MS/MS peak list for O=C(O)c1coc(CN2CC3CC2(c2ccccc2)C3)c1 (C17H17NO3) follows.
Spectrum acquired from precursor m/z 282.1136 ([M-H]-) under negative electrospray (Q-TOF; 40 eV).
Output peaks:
m/z;Relative
196.079;100.0
142.066;33.8
168.082;23.3
156.081;19.8
170.060;18.9
198.092;14.7
170.097;13.9
158.098;12.3
194.062;9.9
144.080;8.8
130.064;7.9
94.030;7.7
222.093;7.5
157.052;6.9
80.051;6.7
155.075;6.3
115.054;6.0
107.037;4.9
194.095;4.9
81.035;4.6
Ion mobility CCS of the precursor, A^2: 176.9
